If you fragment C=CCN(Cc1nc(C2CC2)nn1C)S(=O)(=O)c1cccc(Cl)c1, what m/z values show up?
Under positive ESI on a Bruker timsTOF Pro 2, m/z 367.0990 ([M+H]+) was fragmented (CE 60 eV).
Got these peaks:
* pic 111.000 / 100
* pic 136.087 / 61
* pic 95.061 / 56
* pic 96.069 / 43
* pic 94.066 / 31
* pic 124.088 / 12
* pic 68.051 / 11
* pic 121.064 / 10
* pic 122.071 / 8
* pic 109.077 / 7
* pic 96.056 / 7
CCS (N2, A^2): 184.0
